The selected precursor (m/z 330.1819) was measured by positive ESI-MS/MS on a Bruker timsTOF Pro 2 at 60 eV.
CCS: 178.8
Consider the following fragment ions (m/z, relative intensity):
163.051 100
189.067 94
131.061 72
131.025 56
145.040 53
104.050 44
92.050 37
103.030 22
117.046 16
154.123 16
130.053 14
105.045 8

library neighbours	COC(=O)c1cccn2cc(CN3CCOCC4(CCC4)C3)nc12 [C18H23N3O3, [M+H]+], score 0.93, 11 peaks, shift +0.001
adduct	[M+H]+
candidate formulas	C13H26F3N3OS (-0.7 ppm), C10H25ClFN7O2 (+1.2 ppm), C18H23N3O3 (+2.1 ppm), C13H29F2N3S2 (-7.5 ppm), C12H28ClN3O5 (+8.7 ppm); 35 CHNOPSFCl formulas within 10 ppm
formula	C18H23N3O3
precursor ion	C18H24N3O3+
fragments	189.067 C10H9N2O2+; 163.051 C8H7N2O2+; 154.123 C9H16NO+; 145.040 C8H5N2O+; 131.061 C8H7N2+; 131.025 C7H3N2O+; 117.046 C7H5N2+; 92.050 C6H6N+
groups	ester, methoxy, tertiary amine, pyridine, morpholine, imidazole
smiles	COC(=O)c1cccn2cc(CN3CCOC4CCCCC43)nc12
